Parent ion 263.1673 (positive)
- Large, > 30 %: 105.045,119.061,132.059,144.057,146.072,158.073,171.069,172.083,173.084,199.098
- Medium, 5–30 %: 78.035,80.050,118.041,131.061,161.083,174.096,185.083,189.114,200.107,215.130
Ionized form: [M+H]+
Formulas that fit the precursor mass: C13H26O3S (-0.9 ppm), C11H20F2N4O (-1.9 ppm), C14H19FN4 (+2.5 ppm), C13H24ClFN2 (-4.5 ppm); 6 CHNOPSFCl formulas within 10 ppm
What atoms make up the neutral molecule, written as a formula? C14H19FN4
Key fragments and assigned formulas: 199.098 C11H11N4+, 173.084 C9H9N4+, 146.072 C8H8N3+
What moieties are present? nitrile, piperidine
Can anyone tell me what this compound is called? 5,6-diethyl-3-(3-fluoropiperidin-1-yl)pyridazine-4-carbonitrile
Structure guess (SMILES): CCc1nnc(N2CCCC(F)C2)c(C#N)c1CC
MS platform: Bruker timsTOF Pro 2
Collision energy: 60 eV
Collision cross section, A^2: 161.1
